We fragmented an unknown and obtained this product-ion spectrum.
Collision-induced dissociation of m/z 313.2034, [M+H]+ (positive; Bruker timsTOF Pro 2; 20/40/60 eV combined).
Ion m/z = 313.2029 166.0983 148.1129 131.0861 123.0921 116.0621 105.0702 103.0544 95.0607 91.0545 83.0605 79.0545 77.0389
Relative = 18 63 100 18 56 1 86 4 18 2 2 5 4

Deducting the [M+H]+ adduct from the precursor gives 313.2034 - 1.0073 = 312.1961 Da.
Mass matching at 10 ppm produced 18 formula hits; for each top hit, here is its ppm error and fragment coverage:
C15H25FN4O2 -0.1 ppm, 100%
C16H29N2O2P -1.7 ppm, 82%
C18H24N4O +3.6 ppm, 100%
C15H28N4OS -7.2 ppm, 100%
C11H21FN10 +8.5 ppm, 82%
Tied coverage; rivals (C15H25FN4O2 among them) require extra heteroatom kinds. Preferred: C18H24N4O, +3.6 ppm, RDBE 9.
Formulas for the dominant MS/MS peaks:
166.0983 C8H12N3O+, loss of C10H13N
148.1129 C10H14N+, loss of C8H11N3O
131.0861 C10H11+, loss of C8H14N4O
123.0921 C7H11N2+, loss of C11H14N2O
105.0702 C8H9+, loss of C10H16N4O
95.0607 C5H7N2+, loss of C13H18N2O
79.0545 C6H7+, loss of C12H18N4O
For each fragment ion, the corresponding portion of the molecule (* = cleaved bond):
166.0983 *C(=O)NC(C)Cc1cc(C)[nH]n1
148.1129 *N1CCCc2ccccc2C1
131.0861 *CCCc1ccccc1C*
123.0921 *C(C)Cc1cc(C)[nH]n1
On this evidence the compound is N-[1-(5-methyl-1H-pyrazol-3-yl)propan-2-yl]-2,3,4,5-tetrahydro-1H-2-benzazepine-2-carboxamide (C18H24N4O), SMILES Cc1cc(CC(C)NC(=O)N2CCCc3ccccc3C2)n[nH]1.
